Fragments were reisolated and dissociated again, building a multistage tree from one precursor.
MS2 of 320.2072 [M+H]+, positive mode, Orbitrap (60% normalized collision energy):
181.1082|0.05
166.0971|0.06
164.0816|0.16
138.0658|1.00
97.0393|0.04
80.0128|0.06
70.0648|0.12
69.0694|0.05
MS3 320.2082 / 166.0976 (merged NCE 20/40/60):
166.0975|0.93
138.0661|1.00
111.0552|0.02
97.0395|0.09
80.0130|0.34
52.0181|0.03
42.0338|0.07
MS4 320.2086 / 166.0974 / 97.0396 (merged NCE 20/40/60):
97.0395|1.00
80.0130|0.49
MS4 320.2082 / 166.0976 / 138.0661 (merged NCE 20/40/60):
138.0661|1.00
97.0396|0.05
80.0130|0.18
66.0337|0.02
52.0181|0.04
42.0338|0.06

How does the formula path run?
C16H26N5O2+, minus C8H14N2O gives C8H12N3O+, minus C4H7N gives C4H5N2O+
C16H26N5O2+, minus C8H14N2O gives C8H12N3O+, minus C2H4 gives C6H8N3O+
Q: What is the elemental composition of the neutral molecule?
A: C16H25N5O2
Q: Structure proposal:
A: CCOc1ccc(N2CCN(C(=O)NC3CCCC3)CC2)nn1
